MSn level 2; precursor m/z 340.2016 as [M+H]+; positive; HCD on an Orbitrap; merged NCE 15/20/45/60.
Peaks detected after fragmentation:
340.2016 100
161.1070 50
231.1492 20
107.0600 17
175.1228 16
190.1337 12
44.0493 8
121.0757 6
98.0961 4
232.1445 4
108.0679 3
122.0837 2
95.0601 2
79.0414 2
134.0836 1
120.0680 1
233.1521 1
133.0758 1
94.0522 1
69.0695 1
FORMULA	C20H25N3O2
SMILES	n1ccc(N2CCC(CNC(=O)COc3ccccc3C)CC2)cc1
